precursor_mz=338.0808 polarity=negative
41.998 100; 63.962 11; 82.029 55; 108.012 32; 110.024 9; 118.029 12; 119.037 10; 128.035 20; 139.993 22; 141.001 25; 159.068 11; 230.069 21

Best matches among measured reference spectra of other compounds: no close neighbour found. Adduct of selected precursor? [M-H]-. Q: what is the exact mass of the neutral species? 339.0889. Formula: C14H17N3O5S. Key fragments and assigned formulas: 108.012 C2H6NO2S-; 82.029 C4H4NO-; 41.998 CNO-. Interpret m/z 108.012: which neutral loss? C12H10N2O3. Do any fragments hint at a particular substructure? 41.998 = cyanate. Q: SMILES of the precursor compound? CN(C)S(=O)(=O)c1ccc(C(=O)NC2CCC(=O)NC2=O)cc1. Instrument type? Orbitrap ID-X. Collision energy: NCE 60.
